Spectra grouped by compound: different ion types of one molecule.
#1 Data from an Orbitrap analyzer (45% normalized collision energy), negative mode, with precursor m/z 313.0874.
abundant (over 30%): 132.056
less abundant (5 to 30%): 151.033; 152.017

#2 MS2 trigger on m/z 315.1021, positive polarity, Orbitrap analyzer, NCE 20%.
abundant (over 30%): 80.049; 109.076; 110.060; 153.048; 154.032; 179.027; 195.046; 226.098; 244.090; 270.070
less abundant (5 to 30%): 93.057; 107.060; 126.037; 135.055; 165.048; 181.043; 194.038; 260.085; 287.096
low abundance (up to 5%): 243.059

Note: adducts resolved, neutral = 314.0947 from 313.0874 as [M-H]-, 314.0948 from 315.1021 as [M+H]+.
1. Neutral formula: C14H14N6OS
2. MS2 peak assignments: from the [M+H]+ precursor, 154.032 C7H8NOS+; 135.055 C7H7N2O+; 109.076 C6H9N2+; 93.057 C6H7N+; 80.049 C5H6N+
3. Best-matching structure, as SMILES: Cc1sc(-n2cnnn2)c(C(=O)NCc2ccccn2)c1C
